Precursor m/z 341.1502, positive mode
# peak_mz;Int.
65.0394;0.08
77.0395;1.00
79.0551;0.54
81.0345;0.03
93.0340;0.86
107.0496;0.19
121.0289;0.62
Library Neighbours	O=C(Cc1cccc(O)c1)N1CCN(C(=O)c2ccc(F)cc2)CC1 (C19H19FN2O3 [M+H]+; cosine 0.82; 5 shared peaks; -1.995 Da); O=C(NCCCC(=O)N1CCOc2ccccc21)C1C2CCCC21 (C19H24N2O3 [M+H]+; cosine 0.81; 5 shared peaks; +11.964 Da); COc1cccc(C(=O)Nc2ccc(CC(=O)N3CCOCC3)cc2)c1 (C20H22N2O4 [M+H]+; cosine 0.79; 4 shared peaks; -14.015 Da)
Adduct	[M+H]+
Formula	C19H20N2O4
Diagnostic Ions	77.0395 = phenyl
Smiles	O=C(c1cccc(O)c1)N1CCN(C(=O)C2CC2c2ccco2)CC1
Instrument	Bruker timsTOF Pro 2
Collision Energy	60 eV
Ccs	185.1
